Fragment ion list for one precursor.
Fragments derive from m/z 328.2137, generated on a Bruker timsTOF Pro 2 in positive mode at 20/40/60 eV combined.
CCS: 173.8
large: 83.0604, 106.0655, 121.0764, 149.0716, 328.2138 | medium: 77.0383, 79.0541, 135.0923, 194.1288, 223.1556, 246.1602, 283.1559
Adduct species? [M+H]+
What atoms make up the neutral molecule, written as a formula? C18H25N5O
Give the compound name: (4S,5R)-1-ethyl-5-(1-methyl-1H-imidazol-2-yl)-4-({[(4-methylpyridin-3-yl)methyl]amino}methyl)pyrrolidin-2-one
Structural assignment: CCN1C(=O)CC(CNCc2cnccc2C)C1c1nccn1C
